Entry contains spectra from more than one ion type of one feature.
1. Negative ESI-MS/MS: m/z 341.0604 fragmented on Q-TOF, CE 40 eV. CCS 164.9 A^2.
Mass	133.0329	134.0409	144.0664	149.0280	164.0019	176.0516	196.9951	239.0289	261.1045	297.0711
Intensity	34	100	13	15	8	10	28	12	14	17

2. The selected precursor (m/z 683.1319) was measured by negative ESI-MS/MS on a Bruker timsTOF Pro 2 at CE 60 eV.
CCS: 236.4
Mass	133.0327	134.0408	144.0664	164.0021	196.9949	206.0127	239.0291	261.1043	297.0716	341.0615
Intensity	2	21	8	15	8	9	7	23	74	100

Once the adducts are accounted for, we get 342.0677 from 341.0604 as [M-H]-, 342.0696 from 683.1319 as [2M-H]-.
Neutral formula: C14H15FN2O5S
Peak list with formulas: from the [2M-H]- precursor, 341.0615 C14H14FN2O5S-, 297.0716 C13H14FN2O3S-, 134.0408 C8H5FN-
Candidate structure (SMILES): O=C(O)CC1COCCN1S(=O)(=O)c1c[nH]c2cccc(F)c12
Name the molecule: 2-{4-[(4-fluoro-1H-indol-3-yl)sulfonyl]morpholin-3-yl}acetic acid
